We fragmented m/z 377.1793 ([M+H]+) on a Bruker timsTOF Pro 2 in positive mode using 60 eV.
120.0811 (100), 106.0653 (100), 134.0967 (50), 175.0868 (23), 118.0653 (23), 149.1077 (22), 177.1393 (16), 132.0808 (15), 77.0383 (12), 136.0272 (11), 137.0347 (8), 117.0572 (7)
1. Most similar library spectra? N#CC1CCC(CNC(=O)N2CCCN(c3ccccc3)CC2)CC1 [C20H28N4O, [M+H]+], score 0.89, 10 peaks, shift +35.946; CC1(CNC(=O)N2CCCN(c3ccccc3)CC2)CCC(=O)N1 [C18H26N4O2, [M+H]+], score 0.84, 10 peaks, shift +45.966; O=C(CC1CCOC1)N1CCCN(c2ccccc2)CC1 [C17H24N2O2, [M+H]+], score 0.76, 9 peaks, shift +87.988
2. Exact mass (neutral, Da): 376.1711
3. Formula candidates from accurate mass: C13H28Cl2F2N6 (-0.1 ppm), C19H22F2N4O2 (+2.5 ppm), C11H30Cl2N8S (+7.7 ppm); 88 CHNOPSFCl formulas within 10 ppm
4. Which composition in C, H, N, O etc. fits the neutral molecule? C19H22F2N4O2
5. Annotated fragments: 134.0967 C9H12N+, 120.0811 C8H10N+, 106.0653 C7H8N+
6. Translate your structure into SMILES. O=C(Nc1cccnc1OCC(F)F)N1CCCN(c2ccccc2)CC1
